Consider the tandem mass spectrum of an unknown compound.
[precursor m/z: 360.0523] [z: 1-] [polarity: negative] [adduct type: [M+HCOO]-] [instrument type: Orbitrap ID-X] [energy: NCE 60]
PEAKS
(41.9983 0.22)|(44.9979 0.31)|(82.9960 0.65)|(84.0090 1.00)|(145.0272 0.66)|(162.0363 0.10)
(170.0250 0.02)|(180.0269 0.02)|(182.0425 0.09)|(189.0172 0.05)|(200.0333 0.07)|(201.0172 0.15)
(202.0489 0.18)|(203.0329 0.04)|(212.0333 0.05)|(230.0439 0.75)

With [M+HCOO]- as the ion type, we get M = 360.0523 - 44.9982 = 315.0541.
Tolerance 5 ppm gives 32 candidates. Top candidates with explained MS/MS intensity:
C14H12F3NO2S 0.0 ppm, 100%
C9H18NO7PS -0.2 ppm, 100%
C12H9N7O2S +0.8 ppm, 100%
C7H12F3N7S2 -2.1 ppm, 100%
C9H10FN7O3S -2.8 ppm, 100%
Product-ion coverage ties C14H12F3NO2S with C12H9N7O2S; formula assigned as C14H12F3NO2S (0.0 ppm, RDBE 8).
Key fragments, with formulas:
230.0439 C10H7F3NO2-, loss of C5H6O2S
202.0489 C9H7F3NO-, loss of C6H6O3S
200.0333 C9H5F3NO-, loss of C6H8O3S
182.0425 C9H6F2NO-, loss of C6H7FO3S
162.0363 C9H5FNO-, loss of C6H8F2O3S
145.0272 C7H4F3-, loss of C8H9NO4S
84.0090 C3H2NO2-, loss of C12H11F3O2S
82.9960 C4H3S-, loss of C11H10F3NO4
41.9983 CNO-, loss of C14H13F3O3S; cyanate
What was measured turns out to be c1ccc(C(O)CNC(=O)c2cccc(C(F)(F)F)c2)s1, i.e. C14H12F3NO2S.
